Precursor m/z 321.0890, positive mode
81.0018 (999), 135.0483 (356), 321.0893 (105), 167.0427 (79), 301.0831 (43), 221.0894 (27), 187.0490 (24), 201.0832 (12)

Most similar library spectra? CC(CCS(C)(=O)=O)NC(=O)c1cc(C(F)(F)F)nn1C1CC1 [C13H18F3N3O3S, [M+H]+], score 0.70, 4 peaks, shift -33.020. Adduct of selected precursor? [M+H]+. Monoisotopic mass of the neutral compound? 320.0806. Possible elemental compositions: C9H19Cl2FN4O3 (-0.3 ppm), C14H18ClFO5 (-3.0 ppm), C13H15F3N2O2S (+3.4 ppm), C16H12N6S (-8.4 ppm), C18H15F3S (-9.2 ppm); 80 CHNOPSFCl formulas within 10 ppm. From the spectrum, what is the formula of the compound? C13H15F3N2O2S. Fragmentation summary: 301.0831 C13H15F2N2O2S+, 135.0483 C5H11O2S+, 81.0018 CH5O2S+. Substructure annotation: sulfone; aniline nitrogen; nitrile; benzene ring; trifluoromethyl. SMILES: CC(CCS(C)(=O)=O)Nc1ccc(C(F)(F)F)c(C#N)c1. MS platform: Bruker timsTOF Pro 2. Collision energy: stepped 20/40/60 eV. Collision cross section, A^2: 165.9.
